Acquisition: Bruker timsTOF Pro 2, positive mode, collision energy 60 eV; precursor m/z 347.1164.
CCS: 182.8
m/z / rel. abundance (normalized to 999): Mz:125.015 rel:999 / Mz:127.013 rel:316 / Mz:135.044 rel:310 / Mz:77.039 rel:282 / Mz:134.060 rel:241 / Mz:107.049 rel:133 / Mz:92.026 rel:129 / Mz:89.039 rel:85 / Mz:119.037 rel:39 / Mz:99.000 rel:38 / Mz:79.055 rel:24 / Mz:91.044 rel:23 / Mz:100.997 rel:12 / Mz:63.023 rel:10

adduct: [M+H]+
formula: C18H19ClN2O3
smiles: COc1ccc(C(=O)NC(=O)CN(C)Cc2ccccc2Cl)cc1
